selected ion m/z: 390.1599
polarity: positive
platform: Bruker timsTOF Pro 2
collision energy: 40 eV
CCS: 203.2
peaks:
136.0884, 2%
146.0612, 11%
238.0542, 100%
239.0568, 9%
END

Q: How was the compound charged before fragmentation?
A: [M+H]+
Q: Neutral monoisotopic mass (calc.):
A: 389.1522
Q: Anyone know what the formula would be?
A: C18H23N5O3S
Q: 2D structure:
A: Cc1cc(N2CCCS2(=O)=O)ccc1C(=O)NCc1nnc2n1CCCC2
